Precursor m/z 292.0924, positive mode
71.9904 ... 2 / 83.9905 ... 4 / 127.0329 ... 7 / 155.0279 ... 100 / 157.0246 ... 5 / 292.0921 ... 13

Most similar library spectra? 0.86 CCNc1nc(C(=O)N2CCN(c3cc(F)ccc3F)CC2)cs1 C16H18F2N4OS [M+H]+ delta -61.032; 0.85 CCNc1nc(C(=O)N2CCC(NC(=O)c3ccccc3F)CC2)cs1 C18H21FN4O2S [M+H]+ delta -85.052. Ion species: [M+H]+. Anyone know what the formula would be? C14H14FN3OS. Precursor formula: C14H15FN3OS+. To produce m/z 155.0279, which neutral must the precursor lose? C8H8FN. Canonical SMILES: CCNc1nc(C(=O)N2CCc3c(F)cccc32)cs1. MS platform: Bruker timsTOF Pro 2. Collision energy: stepped 20/40/60 eV. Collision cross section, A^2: 166.5.
